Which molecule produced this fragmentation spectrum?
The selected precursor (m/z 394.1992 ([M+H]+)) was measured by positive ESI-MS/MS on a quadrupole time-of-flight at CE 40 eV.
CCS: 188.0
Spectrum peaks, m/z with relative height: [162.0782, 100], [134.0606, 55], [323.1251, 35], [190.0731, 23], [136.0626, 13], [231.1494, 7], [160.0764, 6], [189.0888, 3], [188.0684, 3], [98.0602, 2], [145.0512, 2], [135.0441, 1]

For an [M+H]+ ion, the uncharged species has mass 394.1992 - 1.0073 = 393.1919 Da.
77 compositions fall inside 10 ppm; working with C20H23N7O2 (+1.5 ppm; RDBE 13).
Diagnostic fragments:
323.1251 C16H15N6O2+, loss of pyrrolidine (C4H9N)
231.1494 C14H19N2O+, loss of C6H5N5O
190.0731 C8H8N5O+, loss of C12H16N2O
189.0888 C8H9N6+, loss of C12H15NO2
162.0782 C7H8N5+, loss of C13H16N2O2
160.0764 C10H10NO+, loss of C10H14N6O
136.0626 C5H6N5+, loss of C15H18N2O2; protonated adenine
134.0606 C8H8NO+, loss of C12H16N6O
Fragmentation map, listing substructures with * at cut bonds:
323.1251 *C(=O)c1ccc(NC(=O)C(C)n2cnc3c(N)ncnc32)c(C)c1
190.0731 *C(=O)C(C)n1cnc2c(N)ncnc21
162.0782 *C(C)n1cnc2c(N)ncnc21
160.0764 *c1ccc(NC(=O)C(*)C)c(C)c1
Verdict: N1(C(=O)c2ccc(NC(=O)C(C)n3cnc4c(N)ncnc43)c(C)c2)CCCC1 (formula C20H23N7O2).
